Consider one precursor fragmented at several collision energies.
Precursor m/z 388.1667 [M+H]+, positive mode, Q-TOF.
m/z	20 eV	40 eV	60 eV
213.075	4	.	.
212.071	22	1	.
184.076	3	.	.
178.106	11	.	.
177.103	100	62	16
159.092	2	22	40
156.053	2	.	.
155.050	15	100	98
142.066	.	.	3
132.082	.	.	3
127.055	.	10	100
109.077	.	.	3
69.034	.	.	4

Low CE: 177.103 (C10H13N2O+) most intense. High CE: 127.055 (C10H7+) most intense.
1. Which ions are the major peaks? 212.071 C13H10NO2+, 177.103 C10H13N2O+, 159.092 C10H11N2+, 155.050 C11H7O+, 127.055 C10H7+
2. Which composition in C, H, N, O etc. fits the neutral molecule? C23H21N3O3
3. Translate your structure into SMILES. O=C1CCCN1c1ccccc1NC(=O)CNC(=O)c1ccc2ccccc2c1
4. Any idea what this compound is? 2-[(naphthalen-2-yl)formamido]-N-[2-(2-oxopyrrolidin-1-yl)phenyl]acetamide
